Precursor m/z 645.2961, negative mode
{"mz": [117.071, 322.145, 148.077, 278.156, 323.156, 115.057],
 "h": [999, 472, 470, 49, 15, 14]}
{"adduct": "[2M-H]-", "formula": "C20H21NO3", "smiles": "Cc1cccc(C(=O)N2CC(C(=O)O)C(c3ccccc3)C2)c1C", "instrument": "Bruker timsTOF Pro 2", "collision_energy": "60 eV", "ccs": "255.8"}
